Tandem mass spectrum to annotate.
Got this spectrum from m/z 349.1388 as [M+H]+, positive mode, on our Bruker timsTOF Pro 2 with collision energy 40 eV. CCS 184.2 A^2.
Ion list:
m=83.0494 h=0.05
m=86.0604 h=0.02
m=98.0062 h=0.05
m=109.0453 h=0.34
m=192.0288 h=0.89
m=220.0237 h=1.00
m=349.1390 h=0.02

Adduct [M+H]+ -> M = 349.1388 - 1.0073 = 348.1315 Da
We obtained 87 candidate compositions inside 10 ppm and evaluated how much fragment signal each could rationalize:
C15H22F2N2O3S -1.1 ppm, 100%
C17H20N2O6 -1.8 ppm, 83%
C18H21FN2O2S +2.1 ppm, 100%
C13H22ClFN6S +4.6 ppm, 62%
NOTE: C18H21FN2O2S and C15H22F2N2O3S tie on coverage -> reporting C18H21FN2O2S (+2.1 ppm, RDBE 9)
Fragment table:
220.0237 C11H7FNOS+, loss of C7H15NO
192.0288 C10H7FNS+, loss of C8H15NO2
109.0453 C7H6F+, loss of C11H16N2O2S; fluorobenzyl
98.0062 C4H4NS+, loss of C14H18FNO2
83.0494 C5H7O+, loss of C13H15FN2OS
Fragment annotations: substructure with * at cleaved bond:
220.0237 *C(=O)c1cnc(Cc2ccc(F)cc2)s1
192.0288 *c1cnc(Cc2ccc(F)cc2)s1
109.0453 *Cc1ccc(F)cc1
98.0062 *Cc1ncc(*)s1
Identified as N-ethyl-2-[(4-fluorophenyl)methyl]-N-[(oxolan-3-yl)methyl]-1,3-thiazole-5-carboxamide (C18H21FN2O2S); SMILES: CCN(CC1CCOC1)C(=O)c1cnc(Cc2ccc(F)cc2)s1
